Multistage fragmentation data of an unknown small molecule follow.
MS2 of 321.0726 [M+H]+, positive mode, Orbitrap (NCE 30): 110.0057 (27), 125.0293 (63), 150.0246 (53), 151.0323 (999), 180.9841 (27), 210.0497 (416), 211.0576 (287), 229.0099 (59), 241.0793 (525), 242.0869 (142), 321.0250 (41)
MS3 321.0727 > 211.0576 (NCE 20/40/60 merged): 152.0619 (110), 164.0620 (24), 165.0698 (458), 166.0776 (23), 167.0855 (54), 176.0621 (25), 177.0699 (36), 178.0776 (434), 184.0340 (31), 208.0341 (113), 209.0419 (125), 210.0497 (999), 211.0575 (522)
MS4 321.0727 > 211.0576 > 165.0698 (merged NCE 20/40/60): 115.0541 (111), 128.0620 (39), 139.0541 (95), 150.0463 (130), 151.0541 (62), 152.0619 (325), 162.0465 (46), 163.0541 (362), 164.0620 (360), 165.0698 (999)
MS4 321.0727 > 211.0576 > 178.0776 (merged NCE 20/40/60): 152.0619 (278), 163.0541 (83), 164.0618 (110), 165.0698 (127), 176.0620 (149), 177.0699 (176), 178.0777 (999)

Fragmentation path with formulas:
C15H17N2O2S2+ -(CH6N2O2S)-> C14H11S+ -(CH2S)-> C13H9+
C15H17N2O2S2+ -(CH6N2O2S)-> C14H11S+ -(HS)-> C14H10+
Assigned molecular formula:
C15H16N2O2S2
SMILES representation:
Cc1ccccc1C1CC(c2cccs2)=NN1S(C)(=O)=O
